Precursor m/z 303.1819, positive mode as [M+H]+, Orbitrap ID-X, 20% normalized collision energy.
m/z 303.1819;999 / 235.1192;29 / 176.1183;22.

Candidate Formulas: C16H22N4O2 (+1.2 ppm), C16H30OS2 (+2.7 ppm), C11H23ClN8 (+4.0 ppm); 10 CHNOPSFCl formulas within 5 ppm
Formula: C16H22N4O2
Name: Aurantiamine
Smiles: C=CC(C)(C)c1[nH]cnc1C=C1NC(=O)C(C(C)C)NC1=O
Main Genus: Penicillium
